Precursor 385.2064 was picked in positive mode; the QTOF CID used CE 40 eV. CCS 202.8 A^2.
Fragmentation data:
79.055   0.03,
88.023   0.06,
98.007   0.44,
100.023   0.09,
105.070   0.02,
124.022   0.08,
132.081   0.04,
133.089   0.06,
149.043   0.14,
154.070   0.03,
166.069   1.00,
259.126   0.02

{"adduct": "[M+H]+", "fragments": "166.069 C9H12NS+; 149.043 C9H9S+; 124.022 C6H6NS+; 100.023 C4H6NS+; 98.007 C4H4NS+", "formula": "C21H28N4OS", "smiles": "O=C(Nc1ccccc1)NC1CCN(Cc2cnc(C3CCCC3)s2)CC1", "name": "3-{1-[(2-cyclopentyl-1,3-thiazol-5-yl)methyl]piperidin-4-yl}-1-phenylurea"}
